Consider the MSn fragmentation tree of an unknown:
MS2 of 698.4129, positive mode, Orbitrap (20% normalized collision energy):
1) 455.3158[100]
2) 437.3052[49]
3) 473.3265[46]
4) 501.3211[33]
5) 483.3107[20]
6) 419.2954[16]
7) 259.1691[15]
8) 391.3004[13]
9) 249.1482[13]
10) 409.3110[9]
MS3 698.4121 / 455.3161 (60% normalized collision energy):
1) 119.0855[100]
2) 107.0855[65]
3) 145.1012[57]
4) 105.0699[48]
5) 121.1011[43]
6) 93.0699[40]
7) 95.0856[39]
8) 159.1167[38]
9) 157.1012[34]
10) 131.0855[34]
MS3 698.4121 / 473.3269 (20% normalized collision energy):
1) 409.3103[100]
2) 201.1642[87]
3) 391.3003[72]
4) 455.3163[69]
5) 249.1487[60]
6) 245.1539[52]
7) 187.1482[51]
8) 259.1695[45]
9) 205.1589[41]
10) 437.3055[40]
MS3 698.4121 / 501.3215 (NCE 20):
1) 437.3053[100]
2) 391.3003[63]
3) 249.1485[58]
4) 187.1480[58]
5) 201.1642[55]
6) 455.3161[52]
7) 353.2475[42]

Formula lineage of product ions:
C36H60NO12+, minus C7H17NO8 gives C29H43O4+
C36H60NO12+, minus C7H15NO7 gives C29H45O5+
C36H60NO12+, minus C6H15NO6 gives C30H45O6+
adduct: [M+NH4]+
formula: C36H56O12
class: Terpene glycosides
np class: Terpenoids / Triterpenoids
smiles: CC1CCC2(C(=O)OC3OC(CO)C(O)C(O)C3O)CCC3(C)C(=CCC4C5(C)CC(O)C(O)C(C)(C(=O)O)C5CCC43C)C2C1(C)O
name: Suavissimoside R1
main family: Rosaceae
